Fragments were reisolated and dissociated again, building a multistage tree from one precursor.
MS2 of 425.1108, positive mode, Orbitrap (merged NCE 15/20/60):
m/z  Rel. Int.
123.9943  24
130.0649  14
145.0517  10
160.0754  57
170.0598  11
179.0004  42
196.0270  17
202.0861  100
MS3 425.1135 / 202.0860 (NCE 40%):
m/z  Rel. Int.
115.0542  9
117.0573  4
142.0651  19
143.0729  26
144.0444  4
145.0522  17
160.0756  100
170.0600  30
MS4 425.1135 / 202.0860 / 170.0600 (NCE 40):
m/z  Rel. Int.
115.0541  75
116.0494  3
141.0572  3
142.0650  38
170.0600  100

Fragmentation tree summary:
C20H18ClN6O3+, minus C8H6ClN5O gives C12H12NO2+, minus CH4O gives C11H8NO+
ADDUCT	[M+H]+
FORMULA	C20H17ClN6O3
SMILES	COC(=O)C(Cc1c[nH]c2ccccc12)NC(=O)c1ccc(Cl)cc1-n1cnnn1
